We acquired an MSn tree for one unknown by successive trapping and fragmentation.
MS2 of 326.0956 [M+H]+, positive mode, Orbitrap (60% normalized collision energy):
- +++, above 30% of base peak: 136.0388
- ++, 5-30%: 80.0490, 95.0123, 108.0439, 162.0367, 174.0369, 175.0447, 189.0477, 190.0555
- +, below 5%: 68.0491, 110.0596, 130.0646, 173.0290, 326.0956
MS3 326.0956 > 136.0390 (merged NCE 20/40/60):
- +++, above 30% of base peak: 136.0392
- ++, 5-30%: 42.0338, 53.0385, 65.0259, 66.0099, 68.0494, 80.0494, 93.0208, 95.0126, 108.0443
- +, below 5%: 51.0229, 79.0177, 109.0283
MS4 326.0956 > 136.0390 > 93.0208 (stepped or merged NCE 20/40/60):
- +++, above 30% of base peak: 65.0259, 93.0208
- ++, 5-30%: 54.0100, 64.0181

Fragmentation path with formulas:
C17H16N3O2S+ -(C10H10N2S)-> C7H6NO2+ -(C2H3O)-> C5H3NO+
1. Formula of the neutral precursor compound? C17H15N3O2S
2. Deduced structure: COc1ccc(C(=O)NCc2ccnc(-c3cccs3)c2)cn1
